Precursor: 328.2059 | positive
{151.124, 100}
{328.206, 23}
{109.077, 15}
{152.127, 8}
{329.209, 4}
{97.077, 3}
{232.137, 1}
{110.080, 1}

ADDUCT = [M+H]+
FORMULA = C16H29N3O2S
FRAGMENTS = 151.124 C9H15N2+; 109.077 C6H9N2+; 97.077 C5H9N2+
SMILES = Cc1cc(C)n(CC(C)CNC2CCCCC2S(C)(=O)=O)n1
NAME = N-[3-(3,5-dimethyl-1H-pyrazol-1-yl)-2-methylpropyl]-2-methanesulfonylcyclohexan-1-amine
INSTRUMENT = Bruker timsTOF Pro 2
COLLISION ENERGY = stepped 20/40/60 eV
CCS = 173.6
